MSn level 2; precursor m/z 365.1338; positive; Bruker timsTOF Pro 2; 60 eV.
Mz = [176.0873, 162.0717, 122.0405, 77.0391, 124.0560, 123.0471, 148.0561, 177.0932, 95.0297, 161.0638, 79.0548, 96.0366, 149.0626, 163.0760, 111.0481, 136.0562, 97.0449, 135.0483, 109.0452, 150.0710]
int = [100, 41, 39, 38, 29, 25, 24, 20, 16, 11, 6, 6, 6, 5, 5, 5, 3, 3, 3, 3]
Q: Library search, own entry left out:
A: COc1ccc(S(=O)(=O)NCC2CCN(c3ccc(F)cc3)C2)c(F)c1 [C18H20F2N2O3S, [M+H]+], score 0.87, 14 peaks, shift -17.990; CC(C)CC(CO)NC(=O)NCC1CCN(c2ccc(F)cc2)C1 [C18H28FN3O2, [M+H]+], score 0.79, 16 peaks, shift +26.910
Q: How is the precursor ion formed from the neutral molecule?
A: [M+H]+
Q: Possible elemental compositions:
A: C18H19ClF2N4 (-0.3 ppm), C19H25O3PS (+0.9 ppm), C18H21FN2O3S (+2.3 ppm); 112 CHNOPSFCl formulas within 10 ppm
Q: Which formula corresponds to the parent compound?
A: C18H21FN2O3S
Q: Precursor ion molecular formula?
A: C18H22FN2O3S+
Q: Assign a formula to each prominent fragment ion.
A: 176.0873 C11H11FN+; 162.0717 C10H9FN+; 148.0561 C9H7FN+; 124.0560 C7H7FN+; 122.0405 C7H5FN+; 95.0297 C6H4F+; 79.0548 C6H7+; 77.0391 C6H5+
Q: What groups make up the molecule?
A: methoxy; aniline nitrogen; sulfonamide; benzene ring; pyrrolidine; aryl fluoride
Q: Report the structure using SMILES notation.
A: COc1ccccc1S(=O)(=O)NCC1CCN(c2ccc(F)cc2)C1
Q: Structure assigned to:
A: N-{[1-(4-fluorophenyl)pyrrolidin-3-yl]methyl}-2-methoxybenzene-1-sulfonamide
